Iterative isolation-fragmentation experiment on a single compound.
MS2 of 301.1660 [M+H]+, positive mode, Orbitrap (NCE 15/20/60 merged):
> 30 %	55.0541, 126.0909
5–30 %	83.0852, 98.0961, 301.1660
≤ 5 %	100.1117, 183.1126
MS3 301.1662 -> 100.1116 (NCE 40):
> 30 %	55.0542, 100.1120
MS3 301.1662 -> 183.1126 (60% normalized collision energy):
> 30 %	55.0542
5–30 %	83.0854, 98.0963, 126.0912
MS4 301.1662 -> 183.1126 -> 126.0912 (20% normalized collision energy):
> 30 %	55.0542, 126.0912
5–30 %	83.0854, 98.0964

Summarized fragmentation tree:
C16H21N4O2+ -(C10H7N3O2)-> C6H14N+
Q: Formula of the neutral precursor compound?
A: C16H20N4O2
Q: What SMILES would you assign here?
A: O=C(NCc1nc(-c2ccccc2)no1)N1CCCCCC1
